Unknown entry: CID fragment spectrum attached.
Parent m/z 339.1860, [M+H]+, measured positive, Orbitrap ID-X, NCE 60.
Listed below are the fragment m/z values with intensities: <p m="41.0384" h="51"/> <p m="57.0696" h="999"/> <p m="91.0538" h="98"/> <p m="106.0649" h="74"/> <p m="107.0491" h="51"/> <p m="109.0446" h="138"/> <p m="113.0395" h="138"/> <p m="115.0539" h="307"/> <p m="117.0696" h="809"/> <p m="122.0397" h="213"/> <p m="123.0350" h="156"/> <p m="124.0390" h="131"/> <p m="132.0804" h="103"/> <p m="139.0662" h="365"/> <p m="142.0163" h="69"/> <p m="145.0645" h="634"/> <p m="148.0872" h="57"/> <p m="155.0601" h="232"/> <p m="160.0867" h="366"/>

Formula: C21H23FN2O
Name: 2-(4-tert-Butylphenyl)-N'-[(E)-(3-fluorophenyl)methylidene]cyclopropanecarbohydrazide
Smiles: CC(C)(C)c1ccc(C2CC2C(=O)NN=Cc2cccc(F)c2)cc1
